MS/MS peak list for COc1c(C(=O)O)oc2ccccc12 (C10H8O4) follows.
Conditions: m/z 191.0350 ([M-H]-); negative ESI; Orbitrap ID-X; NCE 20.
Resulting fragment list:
strong (>30%): 117.034 [C8H5O-] 147.044 [C9H7O2-]
medium (5-30%): 132.021 [C8H4O2-] 191.034 [C10H7O4-]
